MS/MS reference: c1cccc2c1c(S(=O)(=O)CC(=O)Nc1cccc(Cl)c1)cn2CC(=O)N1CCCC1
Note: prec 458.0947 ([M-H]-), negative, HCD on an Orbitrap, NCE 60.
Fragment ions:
# +++, above 30% of base peak
192.0124 [C9H6NO2S-] 142.0659 [C10H8N-] 78.9855 [CH3O2S-] 63.9620 [O2S-]
# ++, 5-30%
254.0524 194.0280 [C9H8NO2S-] 168.0453 [C11H6NO-] 144.0452 128.0503 [C9H6N-]
# +, below 5%
260.0029 [C12H6NO4S-] 255.0601 [C14H11N2OS-] 253.0446 [C14H9N2OS-] 232.0074 [C11H6NO3S-] 208.0435 [C10H10NO2S-] 172.0407
